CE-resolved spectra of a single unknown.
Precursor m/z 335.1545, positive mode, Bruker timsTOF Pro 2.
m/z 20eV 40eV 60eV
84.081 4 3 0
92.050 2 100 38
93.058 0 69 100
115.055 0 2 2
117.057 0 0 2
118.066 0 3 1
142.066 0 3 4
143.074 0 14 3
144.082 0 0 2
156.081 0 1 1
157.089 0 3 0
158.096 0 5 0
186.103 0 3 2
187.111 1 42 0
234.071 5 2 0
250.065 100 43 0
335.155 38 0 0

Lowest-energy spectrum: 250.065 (C11H12N3O2S+) on top. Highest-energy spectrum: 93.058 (C6H7N+) on top.
1. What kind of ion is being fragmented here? [M+H]+
2. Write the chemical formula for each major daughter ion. 250.065 C11H12N3O2S+; 93.058 C6H7N+; 92.050 C6H6N+
3. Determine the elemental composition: C16H22N4O2S
4. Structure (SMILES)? CCN(C1CC1)S(=O)(=O)c1c(C)nn(Cc2cccnc2)c1C
